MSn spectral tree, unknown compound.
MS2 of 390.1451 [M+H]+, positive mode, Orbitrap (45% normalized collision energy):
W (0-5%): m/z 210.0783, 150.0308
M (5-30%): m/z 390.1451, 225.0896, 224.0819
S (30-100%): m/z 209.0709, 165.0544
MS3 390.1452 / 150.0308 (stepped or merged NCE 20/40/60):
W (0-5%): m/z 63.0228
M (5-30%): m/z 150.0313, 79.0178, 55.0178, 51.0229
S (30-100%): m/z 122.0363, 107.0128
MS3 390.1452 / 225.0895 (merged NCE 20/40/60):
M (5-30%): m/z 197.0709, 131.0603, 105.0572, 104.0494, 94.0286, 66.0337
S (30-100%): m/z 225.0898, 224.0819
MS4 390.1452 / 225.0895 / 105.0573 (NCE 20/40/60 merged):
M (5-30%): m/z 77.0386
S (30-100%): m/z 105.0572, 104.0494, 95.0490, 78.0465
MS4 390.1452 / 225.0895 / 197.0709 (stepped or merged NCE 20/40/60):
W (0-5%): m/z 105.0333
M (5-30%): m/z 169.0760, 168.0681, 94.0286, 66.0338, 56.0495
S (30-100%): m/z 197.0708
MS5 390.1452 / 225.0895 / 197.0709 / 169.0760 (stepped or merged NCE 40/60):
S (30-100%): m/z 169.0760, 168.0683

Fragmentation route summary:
C22H20N3O4+, minus C9H9O3 gives C13H11N3O+, minus C6H4N2O gives C7H7N+
C22H20N3O4+, minus C9H9O3 gives C13H11N3O+, minus CH2N gives C12H9N2O+, minus CO gives C11H9N2+
Suggest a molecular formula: C22H19N3O4
Putative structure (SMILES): COc1cccc(OC)c1C(=O)NCc1ccc(-c2nc3ncccc3o2)cc1
